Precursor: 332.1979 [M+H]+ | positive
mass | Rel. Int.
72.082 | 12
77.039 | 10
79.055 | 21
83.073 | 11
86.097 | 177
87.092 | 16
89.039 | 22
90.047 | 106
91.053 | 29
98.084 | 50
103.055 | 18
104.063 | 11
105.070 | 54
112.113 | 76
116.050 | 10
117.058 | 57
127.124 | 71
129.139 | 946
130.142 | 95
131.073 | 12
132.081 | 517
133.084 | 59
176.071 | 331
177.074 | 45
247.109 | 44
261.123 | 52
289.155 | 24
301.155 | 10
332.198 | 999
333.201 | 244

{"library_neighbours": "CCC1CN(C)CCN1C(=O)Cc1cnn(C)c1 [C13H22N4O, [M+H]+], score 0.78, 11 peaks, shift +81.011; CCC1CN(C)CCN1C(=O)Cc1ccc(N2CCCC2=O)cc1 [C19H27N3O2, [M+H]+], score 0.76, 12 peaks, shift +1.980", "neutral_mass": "331.1896", "formula": "C18H25N3O3", "fragments": "176.071 C10H10NO2+, 132.081 C9H10N+, 129.139 C7H17N2+, 90.047 C7H6+, 86.097 C5H12N+", "smiles": "CCC1CN(C)CCN1C(=O)Cc1ccc(N2CCOC2=O)cc1", "instrument": "Bruker timsTOF Pro 2", "collision_energy": "stepped 20/40/60 eV", "ccs": "175.2"}
